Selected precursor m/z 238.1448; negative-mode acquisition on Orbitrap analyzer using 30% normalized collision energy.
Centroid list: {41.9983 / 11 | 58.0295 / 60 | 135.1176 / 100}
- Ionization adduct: [M-H]-
- Identify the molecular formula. C13H21NO3
- Composition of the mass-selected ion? C13H20NO3-
- Product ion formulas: 135.1176 C10H15-; 58.0295 C2H4NO-; 41.9983 CNO-
- What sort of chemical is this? Carboxylic acids and derivatives / Amino acids, peptides, and analogues
- Molecular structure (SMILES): CCCC=CC=CCC(CC(=O)O)NC(C)=O
- Proposed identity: (5E,7E)-3-acetamidoundeca-5,7-dienoic acid
